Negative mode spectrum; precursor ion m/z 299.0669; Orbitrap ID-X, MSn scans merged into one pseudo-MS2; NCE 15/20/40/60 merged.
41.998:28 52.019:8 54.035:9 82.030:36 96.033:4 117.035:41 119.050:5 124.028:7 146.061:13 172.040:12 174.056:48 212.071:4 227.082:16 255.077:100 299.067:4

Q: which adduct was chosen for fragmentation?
[M-H]-
What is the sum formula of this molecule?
C15H12N2O5
What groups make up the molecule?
carboxylic acid; amide; benzene ring; furan
Propose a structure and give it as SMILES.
Cc1ocnc1C(=O)NCc1c(C(=O)O)oc2ccccc12
